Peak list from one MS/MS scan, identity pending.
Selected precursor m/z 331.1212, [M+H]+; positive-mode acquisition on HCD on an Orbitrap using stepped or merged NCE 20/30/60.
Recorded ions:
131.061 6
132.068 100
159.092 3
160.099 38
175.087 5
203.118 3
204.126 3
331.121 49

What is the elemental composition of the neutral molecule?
C18H19ClN2O2
Enter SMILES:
CCOCCn1c(COc2ccc(Cl)cc2)nc2ccccc21
